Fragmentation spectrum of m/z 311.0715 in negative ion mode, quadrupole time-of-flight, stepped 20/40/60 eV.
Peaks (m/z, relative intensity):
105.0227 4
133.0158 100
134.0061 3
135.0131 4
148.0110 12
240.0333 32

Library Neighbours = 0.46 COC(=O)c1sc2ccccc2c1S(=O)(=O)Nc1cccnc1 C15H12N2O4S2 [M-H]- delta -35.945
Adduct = [M-H]-
Candidate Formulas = C14H12N6OS (-1.8 ppm), C8H11F3N6O4 (-2.0 ppm), C16H12F4O2 (+4.6 ppm), C16H18F2S2 (-9.7 ppm); 68 CHNOPSFCl formulas within 10 ppm
Formula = C14H12N6OS
Smiles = c1cccc2nc(N(CC)C(=O)Cn3cnc(C#N)n3)sc12
